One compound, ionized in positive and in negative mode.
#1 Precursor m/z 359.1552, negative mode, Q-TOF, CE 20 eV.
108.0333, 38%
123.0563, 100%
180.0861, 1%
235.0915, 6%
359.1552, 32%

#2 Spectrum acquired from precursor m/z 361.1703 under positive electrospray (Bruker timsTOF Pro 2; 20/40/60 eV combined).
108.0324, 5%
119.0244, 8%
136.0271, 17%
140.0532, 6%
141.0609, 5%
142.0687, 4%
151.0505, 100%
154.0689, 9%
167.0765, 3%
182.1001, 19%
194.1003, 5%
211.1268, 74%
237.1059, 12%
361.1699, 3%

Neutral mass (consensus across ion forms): 360.1625 from 359.1552 as [M-H]-, 360.1630 from 361.1703 as [M+H]+
1. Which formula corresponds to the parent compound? C18H24N4O2S
2. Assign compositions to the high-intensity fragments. from the [M+H]+ precursor, 237.1059 C12H17N2OS+, 211.1268 C11H19N2S+, 182.1001 C10H16NS+, 151.0505 C7H7N2O2+, 136.0271 C6H4N2O2+
3. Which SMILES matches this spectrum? COc1ccc(NC(=O)N2CCCC(c3nc(C(C)C)cs3)C2)cn1
4. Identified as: N-(6-methoxypyridin-3-yl)-3-[4-(propan-2-yl)-1,3-thiazol-2-yl]piperidine-1-carboxamide
